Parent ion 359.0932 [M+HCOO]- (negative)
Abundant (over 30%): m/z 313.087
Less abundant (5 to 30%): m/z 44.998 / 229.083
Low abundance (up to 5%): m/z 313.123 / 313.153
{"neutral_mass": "314.0950", "formula": "C14H14N6OS", "smiles": "O=C(NCCNc1ccc(-n2cccn2)nn1)c1cccs1", "name": "N-(2-((6-(1H-pyrazol-1-yl)pyridazin-3-yl)amino)ethyl)thiophene-2-carboxamide", "instrument": "Orbitrap ID-X", "collision_energy": "NCE 15"}
